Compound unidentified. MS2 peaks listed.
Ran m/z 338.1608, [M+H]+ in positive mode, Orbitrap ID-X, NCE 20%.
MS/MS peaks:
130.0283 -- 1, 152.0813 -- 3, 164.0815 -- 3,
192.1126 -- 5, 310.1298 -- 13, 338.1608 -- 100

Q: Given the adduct [M+H]+, what is the neutral mass? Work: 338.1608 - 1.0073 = 337.1535 Da.
There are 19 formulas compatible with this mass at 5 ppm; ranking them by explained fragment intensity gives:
C18H19N5O2 -1.0 ppm, 100%
C15H20FN5O3 -4.4 ppm, 100%
C9H21FN9O2P -1.4 ppm, 94%
Tied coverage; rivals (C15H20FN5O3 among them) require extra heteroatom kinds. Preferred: C18H19N5O2, -1.0 ppm, RDBE 12.
Annotated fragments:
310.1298 C16H16N5O2+, loss of ethylene (C2H4)
192.1126 C10H14N3O+, loss of C8H6N2O
164.0815 C8H10N3O+, loss of C10H10N2O
152.0813 C7H10N3O+, loss of C11H10N2O
The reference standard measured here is 4-CYANO-N-[1-(3-ETHOXYPYRAZIN-2-YL)PYRROLIDIN-3-YL]BENZAMIDE, C18H19N5O2, CCOc1nccnc1N1CCC(NC(=O)c2ccc(C#N)cc2)C1.
